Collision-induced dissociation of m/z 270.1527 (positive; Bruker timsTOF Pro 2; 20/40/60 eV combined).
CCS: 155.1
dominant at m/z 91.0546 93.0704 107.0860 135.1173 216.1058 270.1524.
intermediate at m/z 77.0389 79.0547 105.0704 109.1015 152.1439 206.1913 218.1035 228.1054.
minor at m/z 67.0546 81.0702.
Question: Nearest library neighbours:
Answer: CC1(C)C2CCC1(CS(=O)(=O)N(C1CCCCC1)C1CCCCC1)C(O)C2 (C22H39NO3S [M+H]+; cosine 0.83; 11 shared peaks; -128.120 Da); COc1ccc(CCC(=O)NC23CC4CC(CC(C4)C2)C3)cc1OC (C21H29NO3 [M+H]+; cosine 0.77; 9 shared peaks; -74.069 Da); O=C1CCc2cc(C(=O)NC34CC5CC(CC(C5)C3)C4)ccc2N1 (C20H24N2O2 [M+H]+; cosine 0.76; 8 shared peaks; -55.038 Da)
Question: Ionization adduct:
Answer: [M+H]+
Question: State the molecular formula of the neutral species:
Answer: C14H23NO2S
Question: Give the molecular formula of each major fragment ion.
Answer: 216.1058 C10H18NO2S+; 135.1173 C10H15+; 107.0860 C8H11+; 93.0704 C7H9+; 91.0546 C7H7+
Question: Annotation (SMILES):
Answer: CC1(C)C2CCC13CS(=O)(=O)N(CC1CC1)C3C2
